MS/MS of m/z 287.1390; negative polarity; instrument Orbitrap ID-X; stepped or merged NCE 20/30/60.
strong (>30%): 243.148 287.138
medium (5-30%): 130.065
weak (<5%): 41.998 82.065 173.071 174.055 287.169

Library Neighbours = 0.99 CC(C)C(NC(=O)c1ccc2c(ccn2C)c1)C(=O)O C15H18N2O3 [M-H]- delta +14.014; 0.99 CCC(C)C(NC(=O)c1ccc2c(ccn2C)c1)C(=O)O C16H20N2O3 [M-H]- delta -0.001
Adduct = [M-H]-
Candidate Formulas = C12H24F3O2P (-1.1 ppm), C13H24ClF3O (-1.7 ppm), C16H23ClF2 (+2.2 ppm), C16H20N2O3 (-3.9 ppm), C14H19F3N2O (+4.6 ppm); 12 CHNOPSFCl formulas within 5 ppm
Formula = C16H20N2O3
Smiles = CCC(C)C(NC(=O)c1ccc2ccn(C)c2c1)C(=O)O
